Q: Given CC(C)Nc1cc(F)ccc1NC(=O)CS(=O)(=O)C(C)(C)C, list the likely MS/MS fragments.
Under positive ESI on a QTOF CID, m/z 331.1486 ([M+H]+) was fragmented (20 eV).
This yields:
mass: 127.067, 151.067, 169.078, 193.113, 211.125, 289.102, 291.099, 331.149
I(rel): 328, 143, 1000, 22, 676, 314, 26, 770
label: C6H8FN2+, C8H8FN2+, C8H10FN2O+, C11H14FN2+, C11H16FN2O+, C12H18FN2O3S+, -, C15H24FN2O3S+
Collision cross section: 174.1
